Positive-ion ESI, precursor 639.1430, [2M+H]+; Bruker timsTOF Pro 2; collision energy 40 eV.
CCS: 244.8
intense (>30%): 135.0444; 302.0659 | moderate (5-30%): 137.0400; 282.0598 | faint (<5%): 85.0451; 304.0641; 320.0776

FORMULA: C13H15F2NO4S
FRAGMENTS: 135.0444 C8H7O2+, 85.0451 C5H6F+
SMILES: O=C(O)c1cccc(CNS(=O)(=O)CC2CC(F)(F)C2)c1
